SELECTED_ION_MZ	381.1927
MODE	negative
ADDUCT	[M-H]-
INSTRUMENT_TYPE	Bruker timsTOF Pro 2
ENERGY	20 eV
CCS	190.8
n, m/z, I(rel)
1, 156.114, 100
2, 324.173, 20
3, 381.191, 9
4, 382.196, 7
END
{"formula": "C21H26N4O3", "fragments": "324.173 C19H22N3O2-; 156.114 C7H14N3O-", "smiles": "CNC(=O)NC1CCN(C(=O)NCc2cccc(Oc3ccccc3)c2)CC1", "name": "4-[(methylcarbamoyl)amino]-N-[(3-phenoxyphenyl)methyl]piperidine-1-carboxamide"}
